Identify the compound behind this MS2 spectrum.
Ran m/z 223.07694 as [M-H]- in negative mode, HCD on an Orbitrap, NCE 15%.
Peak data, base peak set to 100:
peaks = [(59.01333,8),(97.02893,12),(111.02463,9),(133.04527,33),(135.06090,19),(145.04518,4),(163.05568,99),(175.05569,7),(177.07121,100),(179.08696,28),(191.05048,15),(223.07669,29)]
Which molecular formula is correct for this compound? C12H13FO3
Which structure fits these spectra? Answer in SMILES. c1cc(F)ccc1C1(C(=O)O)CCOCC1
